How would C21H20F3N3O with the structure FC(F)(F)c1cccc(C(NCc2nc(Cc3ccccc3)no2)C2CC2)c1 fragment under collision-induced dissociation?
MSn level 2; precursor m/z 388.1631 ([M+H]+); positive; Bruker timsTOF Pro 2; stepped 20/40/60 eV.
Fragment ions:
109.045 (3) C7H6F+; 115.055 (4)
128.062 (3); 129.070 (4) C10H9+
130.078 (9); 159.042 (30) C8H6F3+
159.060 (6) C11H8F+; 164.044 (11)
177.051 (4) C11H7F2+; 179.067 (18) C11H9F2+
199.074 (100) C11H10F3+; 228.100 (2) C12H13F3N+
Collision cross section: 188.6
